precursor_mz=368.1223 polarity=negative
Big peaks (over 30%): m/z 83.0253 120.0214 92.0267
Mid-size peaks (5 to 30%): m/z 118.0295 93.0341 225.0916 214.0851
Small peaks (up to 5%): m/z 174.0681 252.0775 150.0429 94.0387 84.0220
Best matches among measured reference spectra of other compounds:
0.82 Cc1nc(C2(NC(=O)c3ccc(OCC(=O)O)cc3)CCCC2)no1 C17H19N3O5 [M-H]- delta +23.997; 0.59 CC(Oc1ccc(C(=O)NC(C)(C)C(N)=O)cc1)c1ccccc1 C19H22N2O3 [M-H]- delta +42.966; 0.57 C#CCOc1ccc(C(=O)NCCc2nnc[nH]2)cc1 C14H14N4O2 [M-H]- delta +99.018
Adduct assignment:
[M-H]-
Composition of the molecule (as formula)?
C17H18F3N3O3
Top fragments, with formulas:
252.0775 C14H10N3O2-, 214.0851 C11H11F3N-, 150.0429 C7H6N2O2-, 118.0295 C7H4NO-, 93.0341 C6H5O-, 83.0253 C3H3N2O-
Identify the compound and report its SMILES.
Cc1nc(C2(NC(=O)c3ccc(OCC(F)(F)F)cc3)CCCC2)no1
Instrument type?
Bruker timsTOF Pro 2
Energy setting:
60 eV
CCS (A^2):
190.9
